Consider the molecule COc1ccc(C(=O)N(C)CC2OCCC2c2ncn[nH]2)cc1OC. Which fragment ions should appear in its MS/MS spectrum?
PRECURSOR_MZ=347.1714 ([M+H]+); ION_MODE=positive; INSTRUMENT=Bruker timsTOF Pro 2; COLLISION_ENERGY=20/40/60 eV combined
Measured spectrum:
[165.055, 1000] C9H9O3+
[347.172, 220] C17H23N4O4+
[137.060, 114] C8H9O2+
[77.039, 79] C6H5+
[122.037, 54] C5H4N3O+
[94.042, 42] C4H4N3+
[79.055, 30] C6H7+
[109.065, 27] C7H9O+
[121.029, 22] C7H5O2+
